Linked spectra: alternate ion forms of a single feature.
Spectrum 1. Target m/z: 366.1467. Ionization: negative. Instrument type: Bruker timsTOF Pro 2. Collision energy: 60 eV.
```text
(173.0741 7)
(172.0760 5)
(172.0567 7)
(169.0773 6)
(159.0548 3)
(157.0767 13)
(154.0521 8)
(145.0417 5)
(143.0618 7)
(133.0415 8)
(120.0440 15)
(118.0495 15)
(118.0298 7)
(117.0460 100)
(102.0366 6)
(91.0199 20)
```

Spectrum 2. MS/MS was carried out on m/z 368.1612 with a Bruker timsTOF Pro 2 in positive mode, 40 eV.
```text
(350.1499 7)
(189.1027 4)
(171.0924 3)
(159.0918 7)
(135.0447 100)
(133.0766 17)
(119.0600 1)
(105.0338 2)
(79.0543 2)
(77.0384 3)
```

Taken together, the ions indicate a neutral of 367.1540 from 366.1467 as [M-H]-; 367.1539 from 368.1612 as [M+H]+.
{"formula": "C20H21N3O4", "fragments": "from the [M+H]+ precursor, 350.1499 C20H20N3O3+; 189.1027 C11H13N2O+; 159.0918 C10H11N2+; 135.0447 C8H7O2+; 133.0766 C8H9N2+", "smiles": "CC1CN(CC(=O)NCc2ccc3c(c2)OCO3)c2ccccc2NC1=O"}
